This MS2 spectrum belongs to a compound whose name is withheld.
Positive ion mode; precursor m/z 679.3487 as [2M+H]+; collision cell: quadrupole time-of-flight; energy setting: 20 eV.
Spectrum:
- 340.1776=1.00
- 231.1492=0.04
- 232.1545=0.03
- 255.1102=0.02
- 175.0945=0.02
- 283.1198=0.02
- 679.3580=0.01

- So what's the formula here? C18H21N5O2
- What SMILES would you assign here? n1[nH]nc(C)c1C(=O)N(Cc1ccc(C(=O)NC2CC2)cc1)C1CC1
